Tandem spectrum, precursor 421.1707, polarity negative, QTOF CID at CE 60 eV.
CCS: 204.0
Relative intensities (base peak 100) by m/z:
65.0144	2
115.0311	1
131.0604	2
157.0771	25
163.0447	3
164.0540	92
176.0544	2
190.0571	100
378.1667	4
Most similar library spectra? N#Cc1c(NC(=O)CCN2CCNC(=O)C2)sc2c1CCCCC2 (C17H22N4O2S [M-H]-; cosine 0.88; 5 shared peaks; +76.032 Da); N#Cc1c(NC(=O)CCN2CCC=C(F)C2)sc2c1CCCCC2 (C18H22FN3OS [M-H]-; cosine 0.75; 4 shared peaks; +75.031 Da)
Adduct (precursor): [M-H]-
Calculate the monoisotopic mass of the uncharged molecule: 422.1776
Possible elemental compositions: C23H26N4O2S (+0.8 ppm), C17H33F3O4S2 (+1.8 ppm), C16H30ClF3N2O5 (-3.7 ppm), C16H23FN10OS (+4.4 ppm), C17H24FN8O2P (+8.5 ppm); 164 CHNOPSFCl formulas within 10 ppm
Write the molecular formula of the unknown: C23H26N4O2S
Key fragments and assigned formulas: 190.0571 C10H10N2S-, 164.0540 C9H10NS-, 157.0771 C10H9N2-
Can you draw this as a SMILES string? CC1CC(C(N)=O)c2ccccc2N1CC(=O)Nc1sc2c(c1C#N)CCCCC2
